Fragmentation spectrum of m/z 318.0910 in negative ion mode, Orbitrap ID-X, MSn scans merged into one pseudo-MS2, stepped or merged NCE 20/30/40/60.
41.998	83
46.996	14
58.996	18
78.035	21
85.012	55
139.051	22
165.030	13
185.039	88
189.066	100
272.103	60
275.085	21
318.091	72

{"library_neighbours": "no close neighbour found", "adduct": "[M-H]-", "candidate_formulas": "C10H18ClN7OS (+0.2 ppm), C15H17N3O3S (-2.5 ppm), C10H20F2NO6P (-4.2 ppm); 30 CHNOPSFCl formulas within 5 ppm", "formula": "C15H17N3O3S", "precursor_ion": "C15H16N3O3S-", "fragments": "275.085 C14H15N2O2S-; 272.103 C14H14N3O3-; 189.066 C10H9N2O2-; 185.039 C7H9N2O2S-; 139.051 C6H7N2O2-; 85.012 C4H5S-; 78.035 C5H4N-; 41.998 CNO-", "neutral_losses": "CHNO (isocyanic acid) to 275.085", "diagnostic_ions": "41.998 = cyanate", "smiles": "O=C(CN1C(=O)NC2(CCSC2)C1=O)NCc1ccccc1"}
